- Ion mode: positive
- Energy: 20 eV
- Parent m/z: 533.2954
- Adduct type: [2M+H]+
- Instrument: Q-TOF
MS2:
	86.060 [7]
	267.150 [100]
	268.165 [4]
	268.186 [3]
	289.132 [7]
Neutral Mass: 266.1431
Formula: C14H19FN2O2
Smiles: Cc1ccc(C(C)NC(=O)C2CC(O)CN2)cc1F
